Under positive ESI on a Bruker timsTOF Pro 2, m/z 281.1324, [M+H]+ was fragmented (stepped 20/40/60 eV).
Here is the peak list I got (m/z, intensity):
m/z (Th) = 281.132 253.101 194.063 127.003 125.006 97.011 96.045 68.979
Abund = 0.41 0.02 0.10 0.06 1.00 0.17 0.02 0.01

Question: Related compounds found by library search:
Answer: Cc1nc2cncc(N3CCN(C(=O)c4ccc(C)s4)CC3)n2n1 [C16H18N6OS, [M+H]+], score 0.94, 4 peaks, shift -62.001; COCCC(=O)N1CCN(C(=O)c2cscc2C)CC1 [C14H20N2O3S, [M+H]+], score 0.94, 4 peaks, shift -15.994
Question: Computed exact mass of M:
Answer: 280.1245
Question: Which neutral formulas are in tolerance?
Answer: C14H20N2O2S (+2.1 ppm), C13H25ClO2S (-4.5 ppm), C11H18F2N2O4 (+5.9 ppm), C15H21O3P (+8.2 ppm); 23 CHNOPSFCl formulas within 10 ppm
Question: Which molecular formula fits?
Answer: C14H20N2O2S
Question: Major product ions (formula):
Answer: 194.063 C10H12NOS+; 125.006 C6H5OS+; 97.011 C5H5S+
Question: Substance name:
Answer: 4-[1-(4-methylthiophene-3-carbonyl)pyrrolidin-3-yl]morpholine
Question: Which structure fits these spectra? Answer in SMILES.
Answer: Cc1cscc1C(=O)N1CCC(N2CCOCC2)C1
